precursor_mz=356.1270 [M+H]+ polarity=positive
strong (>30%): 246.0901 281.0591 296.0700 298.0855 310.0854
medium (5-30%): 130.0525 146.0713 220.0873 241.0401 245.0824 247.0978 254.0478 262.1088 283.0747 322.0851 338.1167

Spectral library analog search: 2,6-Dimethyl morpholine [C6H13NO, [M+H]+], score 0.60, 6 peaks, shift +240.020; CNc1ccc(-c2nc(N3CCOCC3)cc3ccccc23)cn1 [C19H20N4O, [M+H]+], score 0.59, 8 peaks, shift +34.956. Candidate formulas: C18H18ClN5O (-0.7 ppm), C12H19F2N3O7 (+1.7 ppm), C13H18ClF4N5 (+2.9 ppm); 39 CHNOPSFCl formulas within 5 ppm. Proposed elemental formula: C18H18ClN5O. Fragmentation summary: 338.1167 C18H17ClN5+, 310.0854 C16H13ClN5+, 298.0855 C15H13ClN5+, 296.0700 C15H11ClN5+, 283.0747 C15H12ClN4+, 281.0591 C15H10ClN4+, 247.0978 C15H11N4+, 245.0824 C15H9N4+. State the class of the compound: Benzenoids > Benzene and substituted derivatives > Aniline and substituted anilines. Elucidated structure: c1cnc(NCCCO)cc1-c1ccnc(Nc2cccc(Cl)c2)n1. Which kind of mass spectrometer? Orbitrap ID-X. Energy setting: NCE 60.
